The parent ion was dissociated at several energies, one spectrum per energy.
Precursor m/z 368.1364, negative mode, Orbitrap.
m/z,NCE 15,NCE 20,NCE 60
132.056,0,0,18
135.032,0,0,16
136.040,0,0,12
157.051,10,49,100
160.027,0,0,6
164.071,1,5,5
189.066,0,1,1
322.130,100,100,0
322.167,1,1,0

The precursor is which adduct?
[M+HCOO]-
Product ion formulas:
322.130 C17H16N5O2-
Elemental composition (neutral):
C17H17N5O2
Structure, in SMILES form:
CCOc1cc(C2N=C(N)Nc3nc4ccccc4n32)ccc1O
